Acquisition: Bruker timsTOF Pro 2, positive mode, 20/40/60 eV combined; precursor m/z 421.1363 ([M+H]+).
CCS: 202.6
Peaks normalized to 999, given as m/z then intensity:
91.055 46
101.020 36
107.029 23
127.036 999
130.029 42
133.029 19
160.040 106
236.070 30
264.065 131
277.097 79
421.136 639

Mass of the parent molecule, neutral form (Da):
420.1285
Single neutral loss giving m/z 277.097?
C7H6F2O
Formula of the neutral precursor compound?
C24H18F2N2O3
Unsaturation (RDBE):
16
In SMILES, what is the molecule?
CN(Cc1ccc(F)c(F)c1)C(=O)c1ccc(CN2C(=O)c3ccccc3C2=O)cc1
